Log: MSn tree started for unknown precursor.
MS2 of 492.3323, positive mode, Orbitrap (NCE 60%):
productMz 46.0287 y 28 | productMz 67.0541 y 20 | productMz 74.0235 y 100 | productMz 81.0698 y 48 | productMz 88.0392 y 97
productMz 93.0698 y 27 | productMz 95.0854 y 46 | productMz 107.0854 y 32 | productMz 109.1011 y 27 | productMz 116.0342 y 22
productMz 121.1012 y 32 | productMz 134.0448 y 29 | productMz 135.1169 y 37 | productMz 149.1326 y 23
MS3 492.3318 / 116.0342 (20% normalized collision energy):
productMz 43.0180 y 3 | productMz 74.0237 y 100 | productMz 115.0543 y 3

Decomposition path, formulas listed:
C28H46NO6+, minus C24H40O3 gives C4H6NO3+
Ion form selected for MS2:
[M+H]+
Molecular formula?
C28H45NO6
Connectivity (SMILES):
CC(CCC(=O)O)C1CCC2C3CCC4CC(OC(=O)C(N)CC(=O)O)CCC4(C)C3CCC12C
Compound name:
alpha-2,3-sialyltransferase-IN-1
